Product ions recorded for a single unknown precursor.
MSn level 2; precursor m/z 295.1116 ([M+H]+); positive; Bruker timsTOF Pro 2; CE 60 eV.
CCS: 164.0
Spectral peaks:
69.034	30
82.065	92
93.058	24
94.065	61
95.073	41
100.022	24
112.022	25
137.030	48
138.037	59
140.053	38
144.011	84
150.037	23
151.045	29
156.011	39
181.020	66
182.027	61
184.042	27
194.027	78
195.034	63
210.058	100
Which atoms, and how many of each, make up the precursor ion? C14H19N2O3S+
Ion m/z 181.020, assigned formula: C8H7NO2S+
Going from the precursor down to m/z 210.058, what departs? C4H7NO
From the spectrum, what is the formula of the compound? C14H18N2O3S
Determine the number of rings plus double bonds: 7
Top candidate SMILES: O=C(C1CC1)N1CCC(c2nc(C)c(C(=O)O)s2)CC1
